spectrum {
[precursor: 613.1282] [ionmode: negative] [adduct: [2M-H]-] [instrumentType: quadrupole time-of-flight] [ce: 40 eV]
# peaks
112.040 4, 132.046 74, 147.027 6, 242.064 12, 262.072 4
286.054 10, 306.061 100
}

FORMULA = C15H14FNO3S
SMILES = O=C(Cc1csc2ccccc12)N1CCC(F)(C(=O)O)C1
